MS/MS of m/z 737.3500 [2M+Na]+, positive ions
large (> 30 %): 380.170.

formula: C18H23N5O3
fragments: 380.170 C18H23N5NaO3+
instrument: Bruker timsTOF Pro 2
collision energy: 20/40/60 eV combined
ccs: 263.8
